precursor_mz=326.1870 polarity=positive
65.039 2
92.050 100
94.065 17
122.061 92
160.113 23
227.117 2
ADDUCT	[M+H]+
CANDIDATE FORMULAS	C10H25FN7O2P (+1.8 ppm), C19H23N3O2 (+2.1 ppm), C14H24ClN7 (+4.8 ppm); 27 CHNOPSFCl formulas within 10 ppm
FORMULA	C19H23N3O2
PRECURSOR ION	C19H24N3O2+
FRAGMENTS	160.113 C11H14N+, 122.061 C7H8NO+, 94.065 C6H8N+, 92.050 C6H6N+
SMILES	COc1ncccc1CNC(C(=O)N1CCCC1)c1ccccc1
NAME	2-{[(2-methoxypyridin-3-yl)methyl]amino}-2-phenyl-1-(pyrrolidin-1-yl)ethan-1-one
INSTRUMENT	Bruker timsTOF Pro 2
COLLISION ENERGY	40 eV
CCS	176.6
